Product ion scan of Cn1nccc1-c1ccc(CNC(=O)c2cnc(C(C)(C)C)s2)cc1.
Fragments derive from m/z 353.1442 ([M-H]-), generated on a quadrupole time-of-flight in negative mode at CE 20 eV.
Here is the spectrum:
140.0533:100[C7H10NS-] 184.0859:5 184.1072:2 212.0833:62[C12H10N3O-] 353.1444:37[C19H21N4OS-]
